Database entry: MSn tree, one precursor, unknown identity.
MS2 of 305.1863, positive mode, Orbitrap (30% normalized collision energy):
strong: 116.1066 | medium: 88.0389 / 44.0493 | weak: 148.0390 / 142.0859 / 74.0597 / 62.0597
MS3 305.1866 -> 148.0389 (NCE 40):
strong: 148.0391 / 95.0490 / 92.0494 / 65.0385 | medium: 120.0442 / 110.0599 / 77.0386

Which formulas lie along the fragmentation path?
C17H25N2O3+ -(C9H19NO)-> C8H6NO2+
{"adduct": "[M+H]+", "formula": "C17H24N2O3", "smiles": "CC1CCOCCN1C(=O)Nc1cccc2c1OC(C)(C)C2"}
